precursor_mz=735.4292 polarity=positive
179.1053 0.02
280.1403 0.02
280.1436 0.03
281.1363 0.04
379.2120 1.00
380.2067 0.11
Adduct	[2M+Na]+
Formula	C20H28N4O2
Smiles	CC(CC(=O)Nc1ccc2[nH]c(C(C)(C)C)nc2c1)N1CCCCC1=O
Instrument	Bruker timsTOF Pro 2
Collision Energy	20/40/60 eV combined
Ccs	268.9
